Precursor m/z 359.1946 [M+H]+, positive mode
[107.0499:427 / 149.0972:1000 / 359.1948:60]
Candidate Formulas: C14H31ClN2O6 (+0.7 ppm), C13H23FN8O3 (-1.1 ppm), C18H25F3N2O2 (+1.4 ppm), C17H30ClF3O2 (-3.7 ppm); 54 CHNOPSFCl formulas within 10 ppm
Formula: C18H25F3N2O2
Precursor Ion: C18H26F3N2O2+
Smiles: CC(=O)N1CC(NCc2ccccc2OC(C)C)CCC1C(F)(F)F
Name: 1-[5-({[2-(propan-2-yloxy)phenyl]methyl}amino)-2-(trifluoromethyl)piperidin-1-yl]ethan-1-one
Instrument: Bruker timsTOF Pro 2
Collision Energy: 20 eV
Ccs: 181.4
